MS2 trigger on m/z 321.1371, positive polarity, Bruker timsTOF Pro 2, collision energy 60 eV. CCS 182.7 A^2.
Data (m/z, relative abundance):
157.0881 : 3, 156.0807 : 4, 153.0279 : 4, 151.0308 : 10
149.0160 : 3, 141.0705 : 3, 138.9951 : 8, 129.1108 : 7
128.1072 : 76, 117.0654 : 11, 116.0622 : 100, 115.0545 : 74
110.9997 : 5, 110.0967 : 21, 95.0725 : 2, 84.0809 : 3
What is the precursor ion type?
[M+H]+
Which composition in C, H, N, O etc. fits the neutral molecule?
C17H21ClN2O2
Putative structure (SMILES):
Cc1nc(C(C)N2CC(C)C(O)C2)oc1-c1ccc(Cl)cc1
